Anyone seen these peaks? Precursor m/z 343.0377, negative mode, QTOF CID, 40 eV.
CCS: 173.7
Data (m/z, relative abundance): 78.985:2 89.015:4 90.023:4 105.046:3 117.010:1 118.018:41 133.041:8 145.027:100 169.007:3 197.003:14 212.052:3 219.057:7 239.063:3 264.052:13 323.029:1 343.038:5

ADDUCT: [M-H]-
FORMULA: C14H11F3N2O3S
GROUPS: amide; benzene ring; pyridine; trifluoromethyl
SMILES: CS(=O)(=O)c1ccc(NC(=O)c2ccccc2C(F)(F)F)cn1
